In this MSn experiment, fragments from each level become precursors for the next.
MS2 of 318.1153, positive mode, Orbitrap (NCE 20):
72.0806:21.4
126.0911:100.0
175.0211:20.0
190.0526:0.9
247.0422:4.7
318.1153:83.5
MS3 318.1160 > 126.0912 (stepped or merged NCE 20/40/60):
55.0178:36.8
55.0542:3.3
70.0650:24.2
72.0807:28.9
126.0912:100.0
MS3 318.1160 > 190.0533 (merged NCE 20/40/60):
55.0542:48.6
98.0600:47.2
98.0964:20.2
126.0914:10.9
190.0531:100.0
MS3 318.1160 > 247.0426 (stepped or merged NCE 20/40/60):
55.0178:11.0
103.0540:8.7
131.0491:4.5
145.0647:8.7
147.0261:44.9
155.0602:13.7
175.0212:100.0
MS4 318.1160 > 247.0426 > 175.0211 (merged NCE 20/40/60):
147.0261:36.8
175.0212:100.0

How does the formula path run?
C17H20NO3S+ -(C10H8O2S)-> C7H12NO+
C17H20NO3S+ -(C10H8)-> C7H12NO3S+
C17H20NO3S+ -(C4H9N)-> C13H11O3S+ -(C3H4O2)-> C10H7OS+
1. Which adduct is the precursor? [M+H]+
2. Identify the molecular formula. C17H19NO3S
3. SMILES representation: O=C(CCS(=O)(=O)c1ccc2ccccc2c1)N1CCCC1
